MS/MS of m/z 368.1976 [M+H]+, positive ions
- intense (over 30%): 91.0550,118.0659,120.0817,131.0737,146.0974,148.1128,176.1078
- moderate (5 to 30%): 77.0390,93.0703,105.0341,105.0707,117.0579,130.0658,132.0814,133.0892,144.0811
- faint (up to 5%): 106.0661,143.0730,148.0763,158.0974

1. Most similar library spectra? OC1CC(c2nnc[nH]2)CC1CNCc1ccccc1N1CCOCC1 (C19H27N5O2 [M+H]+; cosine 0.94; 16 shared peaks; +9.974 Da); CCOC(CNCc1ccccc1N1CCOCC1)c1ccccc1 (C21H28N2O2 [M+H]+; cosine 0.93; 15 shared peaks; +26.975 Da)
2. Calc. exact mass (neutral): 367.1896
3. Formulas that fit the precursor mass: C21H25N3O3 (+2.0 ppm), C20H30ClNO3 (-3.0 ppm), C14H30N3O6P (+8.4 ppm), C26H25NO (-9.0 ppm), C18H27ClFN5 (-9.7 ppm); 49 CHNOPSFCl formulas within 10 ppm
4. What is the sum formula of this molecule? C21H25N3O3
5. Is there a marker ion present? 105.0341 = benzoyl, 91.0550 = benzyl/tropylium
6. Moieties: amide; aniline nitrogen; benzene ring; morpholine
7. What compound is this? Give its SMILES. CN(Cc1ccccc1N1CCOCC1)C(=O)CNC(=O)c1ccccc1
8. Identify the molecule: N-methyl-N-{[2-(morpholin-4-yl)phenyl]methyl}-2-(phenylformamido)acetamide
9. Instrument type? Bruker timsTOF Pro 2
10. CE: 60 eV
11. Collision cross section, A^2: 181.1
